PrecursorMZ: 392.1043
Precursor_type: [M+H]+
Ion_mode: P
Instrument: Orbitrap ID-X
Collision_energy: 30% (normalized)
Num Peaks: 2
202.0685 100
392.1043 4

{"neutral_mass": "391.0966", "precursor_ion": "C19H17F3N3OS+", "fragments": "202.0685 C12H12NS+", "formula": "C19H16F3N3OS", "rdbe": "12", "groups": "amide; benzene ring; pyridine; thiazole; trifluoromethyl", "smiles": "Cc1sc(CCNC(=O)c2ccc(C(F)(F)F)nc2)nc1-c1ccccc1"}
